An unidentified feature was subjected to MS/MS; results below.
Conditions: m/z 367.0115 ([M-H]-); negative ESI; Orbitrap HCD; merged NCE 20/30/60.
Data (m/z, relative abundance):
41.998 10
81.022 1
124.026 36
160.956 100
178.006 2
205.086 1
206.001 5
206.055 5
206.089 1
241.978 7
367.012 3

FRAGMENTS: 241.978 C10H6Cl2NO2-, 206.055 C7H6N6O2-, 160.956 C6H3Cl2O-, 124.026 C3H2N5O-, 41.998 CNO-
DIAGNOSTIC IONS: 41.998 = cyanate
FORMULA: C13H10Cl2N6O3
RDBE: 11
SMILES: O=C(NCc1nn[nH]n1)c1cc(COc2c(Cl)cccc2Cl)on1
